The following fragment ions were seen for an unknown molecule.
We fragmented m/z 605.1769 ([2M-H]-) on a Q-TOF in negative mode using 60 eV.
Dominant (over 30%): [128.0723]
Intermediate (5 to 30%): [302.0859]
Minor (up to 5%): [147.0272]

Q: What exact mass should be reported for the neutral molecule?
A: 303.0929
Q: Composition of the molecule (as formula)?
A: C16H17NO3S
Q: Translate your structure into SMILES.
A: O=C(O)C1CCN(C(=O)Cc2csc3ccccc23)CC1
